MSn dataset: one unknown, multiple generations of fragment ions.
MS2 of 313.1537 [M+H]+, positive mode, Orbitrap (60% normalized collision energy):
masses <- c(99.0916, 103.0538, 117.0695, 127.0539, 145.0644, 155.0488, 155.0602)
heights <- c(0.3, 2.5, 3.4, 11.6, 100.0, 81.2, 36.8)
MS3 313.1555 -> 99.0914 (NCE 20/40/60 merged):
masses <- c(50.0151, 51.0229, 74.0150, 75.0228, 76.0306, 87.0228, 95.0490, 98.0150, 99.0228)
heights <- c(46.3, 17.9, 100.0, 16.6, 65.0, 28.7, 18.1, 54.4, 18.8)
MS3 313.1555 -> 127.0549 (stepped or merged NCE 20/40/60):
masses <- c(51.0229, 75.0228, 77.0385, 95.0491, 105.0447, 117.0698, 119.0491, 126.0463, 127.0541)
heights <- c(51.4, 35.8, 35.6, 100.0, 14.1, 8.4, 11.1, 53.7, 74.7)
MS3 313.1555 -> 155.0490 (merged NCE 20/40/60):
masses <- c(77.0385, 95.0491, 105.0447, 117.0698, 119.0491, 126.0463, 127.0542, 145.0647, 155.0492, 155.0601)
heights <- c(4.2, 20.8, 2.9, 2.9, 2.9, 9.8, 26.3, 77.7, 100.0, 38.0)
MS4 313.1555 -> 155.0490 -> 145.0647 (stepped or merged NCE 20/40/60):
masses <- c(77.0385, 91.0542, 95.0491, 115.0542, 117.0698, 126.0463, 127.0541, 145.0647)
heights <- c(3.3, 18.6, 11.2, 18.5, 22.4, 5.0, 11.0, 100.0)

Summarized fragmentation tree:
C18H21N2O3+ -(C13H10O3)-> C5H11N2+
C18H21N2O3+ -(C8H14N2O3)-> C10H7+
C18H21N2O3+ -(C7H14N2O2)-> C11H7O+
1. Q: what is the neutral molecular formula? C18H20N2O3
2. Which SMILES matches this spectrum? N1(CCC(=O)O)CCN(C(=O)c2cccc3ccccc23)CC1
